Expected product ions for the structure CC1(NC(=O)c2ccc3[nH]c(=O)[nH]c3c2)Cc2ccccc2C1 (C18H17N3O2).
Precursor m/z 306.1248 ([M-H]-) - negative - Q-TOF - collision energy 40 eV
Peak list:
176.0470   100 C8H6N3O2-; 133.0411   48 C7H5N2O-; 158.0365   19 C8H4N3O-; 306.1257   8 C18H16N3O2-; 132.0335   4 C7H4N2O-
CCS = 184.4
